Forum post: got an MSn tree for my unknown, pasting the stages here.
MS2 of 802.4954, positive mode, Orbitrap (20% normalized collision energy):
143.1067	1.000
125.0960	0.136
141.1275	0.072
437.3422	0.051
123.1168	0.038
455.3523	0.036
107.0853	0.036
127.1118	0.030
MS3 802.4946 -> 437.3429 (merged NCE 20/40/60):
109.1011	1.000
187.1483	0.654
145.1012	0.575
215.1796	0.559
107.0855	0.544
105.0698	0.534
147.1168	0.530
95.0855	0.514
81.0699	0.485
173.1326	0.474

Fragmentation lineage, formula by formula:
C41H72NO14+ -(C11H27NO12)-> C30H45O2+
How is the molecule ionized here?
[M+NH4]+
Candidate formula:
C41H68O14
Top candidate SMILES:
C1(OC2OCC(O)C(O)C2OC2OC(CO)C(O)C(O)C2O)CCC23CC24CCC2(C)C(C5(C)CCC(C(C)(C)O)O5)C(O)CC2(C)C4CC(O)C3C1(C)C
Name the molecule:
Astragaloside III
Where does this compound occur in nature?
Astragalus mongholicus, Astragalus membranaceus and others
